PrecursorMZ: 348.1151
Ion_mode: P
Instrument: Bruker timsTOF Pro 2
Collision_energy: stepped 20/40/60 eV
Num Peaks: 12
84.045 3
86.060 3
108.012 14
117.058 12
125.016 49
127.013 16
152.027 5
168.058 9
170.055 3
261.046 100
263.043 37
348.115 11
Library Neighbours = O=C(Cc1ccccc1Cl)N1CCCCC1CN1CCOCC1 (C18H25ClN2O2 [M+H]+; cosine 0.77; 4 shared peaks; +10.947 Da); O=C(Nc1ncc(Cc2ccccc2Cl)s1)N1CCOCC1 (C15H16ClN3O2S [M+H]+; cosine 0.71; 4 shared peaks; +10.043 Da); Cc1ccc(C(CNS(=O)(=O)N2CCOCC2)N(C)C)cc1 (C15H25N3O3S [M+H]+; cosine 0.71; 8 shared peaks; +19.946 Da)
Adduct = [M+H]+
Neutral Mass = 347.1070
Candidate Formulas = C14H19ClF5NO (+0.8 ppm), C9H19F2N5O5S (+0.9 ppm), C14H22ClN3O3S (+2.3 ppm), C10H20F2N3O6P (+5.9 ppm); 85 CHNOPSFCl formulas within 10 ppm
Formula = C14H22ClN3O3S
Smiles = CN(C)C(CNS(=O)(=O)N1CCOCC1)c1ccccc1Cl
Name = N-[2-(2-chlorophenyl)-2-(dimethylamino)ethyl]morpholine-4-sulfonamide
